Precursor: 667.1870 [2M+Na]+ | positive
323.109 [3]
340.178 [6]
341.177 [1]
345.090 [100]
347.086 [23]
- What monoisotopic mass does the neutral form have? 322.0997
- MolecularFormula: C15H16ClFN4O
- Instrument: Bruker timsTOF Pro 2
- Energy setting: 40 eV
- CCS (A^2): 243.4
